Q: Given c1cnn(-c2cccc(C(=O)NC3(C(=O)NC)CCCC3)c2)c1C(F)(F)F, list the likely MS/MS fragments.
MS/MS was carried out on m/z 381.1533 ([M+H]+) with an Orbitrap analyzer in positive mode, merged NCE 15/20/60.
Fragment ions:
350.111 345
322.116 729
239.043 999
229.059 122
211.048 501
202.048 57
191.042 180
142.053 26
116.049 95
